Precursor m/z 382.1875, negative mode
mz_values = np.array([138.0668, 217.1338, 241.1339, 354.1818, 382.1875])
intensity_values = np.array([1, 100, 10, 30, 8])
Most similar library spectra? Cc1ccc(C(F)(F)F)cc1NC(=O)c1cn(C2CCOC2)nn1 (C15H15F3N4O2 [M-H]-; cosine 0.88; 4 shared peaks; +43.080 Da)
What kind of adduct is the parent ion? [M-H]-
Which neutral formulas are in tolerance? C12H29N7O5S (-0.8 ppm), C18H27F2N5S (-1.9 ppm), C20H25N5O3 (-2.5 ppm), C17H34FNO3S2 (-4.3 ppm); 28 CHNOPSFCl formulas within 5 ppm
Which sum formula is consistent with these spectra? C20H25N5O3
Substructures: amide, benzene ring
Elucidated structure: C(=O)(c1ccc(NC(=O)c2cn(C3CCOC3)nn2)cc1)N1CCCCCC1
Instrument: Orbitrap ID-X
CE: NCE 15%
